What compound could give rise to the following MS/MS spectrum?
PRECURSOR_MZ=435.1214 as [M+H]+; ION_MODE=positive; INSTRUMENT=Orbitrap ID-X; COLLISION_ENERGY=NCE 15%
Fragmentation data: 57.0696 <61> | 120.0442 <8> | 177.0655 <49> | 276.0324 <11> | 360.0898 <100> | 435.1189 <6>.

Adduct [M+H]+ -> M = 435.1214 - 1.0073 = 434.1141 Da
Accurate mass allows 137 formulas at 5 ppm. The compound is C20H22N2O7S (-1.5 ppm, 11 rings plus double bonds).
Reading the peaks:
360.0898 C18H18NO5S+, loss of glycine (C2H5NO2)
276.0324 C13H10NO4S+, loss of C7H13NO3
177.0655 C9H9N2O2+, loss of C11H14O5S
120.0442 C7H6NO+, loss of C13H17NO6S
57.0696 C4H9+, loss of C16H14N2O7S; butyl cation
Interpreted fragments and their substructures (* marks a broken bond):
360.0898 *C(=O)c1ccccc1NS(=O)(=O)c1ccc(OC(=O)C(C)(C)C)cc1
177.0655 *Nc1ccccc1C(=O)NCC(*)=O
57.0696 *C(C)(C)C
Identify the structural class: Benzenoids > Benzene and substituted derivatives > Benzoic acids and derivatives
Conclusion: Sivelestat, C20H22N2O7S, CC(C)(C)C(=O)Oc1ccc(S(=O)(=O)Nc2ccccc2C(=O)NCC(=O)O)cc1.
